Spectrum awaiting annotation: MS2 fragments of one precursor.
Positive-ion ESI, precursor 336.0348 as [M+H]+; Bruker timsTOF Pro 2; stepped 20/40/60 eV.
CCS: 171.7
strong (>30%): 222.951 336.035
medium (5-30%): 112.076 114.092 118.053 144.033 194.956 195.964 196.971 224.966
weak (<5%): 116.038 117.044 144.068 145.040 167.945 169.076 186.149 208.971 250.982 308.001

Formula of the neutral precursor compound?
C14H14BrN3O2
SMILES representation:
O=C(c1c[nH]c2ncc(Br)cc12)N1CCOCC12CC2
